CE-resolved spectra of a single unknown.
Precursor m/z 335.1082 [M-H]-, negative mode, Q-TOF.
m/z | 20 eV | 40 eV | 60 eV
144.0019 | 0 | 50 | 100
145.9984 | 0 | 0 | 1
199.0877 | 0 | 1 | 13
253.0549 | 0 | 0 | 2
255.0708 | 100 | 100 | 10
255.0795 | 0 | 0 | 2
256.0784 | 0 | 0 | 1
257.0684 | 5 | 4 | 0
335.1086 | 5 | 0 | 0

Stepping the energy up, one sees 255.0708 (C12H13ClFN2O-) lose its lead to 144.0019 (C6H4ClFN-).
{"fragments": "255.0708 C12H13ClFN2O-; 199.0877 C12H11N2O-; 144.0019 C6H4ClFN-", "formula": "C16H18ClFN4O", "name": "N-(3-chloro-4-fluorophenyl)-1-[(1H-imidazol-2-yl)methyl]piperidine-4-carboxamide", "smiles": "c1c(NC(=O)C2CCN(Cc3ncc[nH]3)CC2)ccc(F)c1Cl"}
